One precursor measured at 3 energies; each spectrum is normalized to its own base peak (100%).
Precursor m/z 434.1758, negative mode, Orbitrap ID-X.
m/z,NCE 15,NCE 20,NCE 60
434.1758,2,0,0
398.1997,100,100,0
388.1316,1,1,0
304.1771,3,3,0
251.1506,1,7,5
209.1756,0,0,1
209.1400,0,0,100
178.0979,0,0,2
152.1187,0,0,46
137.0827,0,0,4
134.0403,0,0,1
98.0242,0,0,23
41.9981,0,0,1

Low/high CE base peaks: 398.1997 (C21H25FN5O2-) / 209.1400 (C10H17N4O-).
What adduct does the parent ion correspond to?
[M+Cl]-
What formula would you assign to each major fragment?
398.1997 C21H25FN5O2-; 209.1400 C10H17N4O-; 152.1187 C8H14N3-; 98.0242 C4H4NO2-
Top-ranked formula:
C21H26FN5O2
Annotation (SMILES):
CC(=O)NC(Cc1c[nH]c2cc(F)ccc12)C(=O)Nc1cc(CC(C)(C)C)[nH]n1
